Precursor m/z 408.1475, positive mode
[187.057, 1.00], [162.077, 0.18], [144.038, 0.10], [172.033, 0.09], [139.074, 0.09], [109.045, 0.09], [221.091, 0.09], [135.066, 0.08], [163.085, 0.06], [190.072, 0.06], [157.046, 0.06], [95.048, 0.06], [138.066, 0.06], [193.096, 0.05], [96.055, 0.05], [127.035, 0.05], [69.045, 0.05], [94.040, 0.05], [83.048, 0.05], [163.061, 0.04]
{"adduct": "[M+H]+", "formula": "C18H19F2N5O4", "fragments": "187.057 C9H9F2O2+; 162.077 C7H8N5+; 144.038 C7H6F2O+", "groups": "alcohol, methoxy, benzene ring, pyrazole, pyrimidine, aryl fluoride", "smiles": "COc1cc(OC)c(F)c(COc2cnc(Nc3cnn(CCO)c3)nc2)c1F", "instrument": "Orbitrap ID-X", "collision_energy": "NCE 60%"}
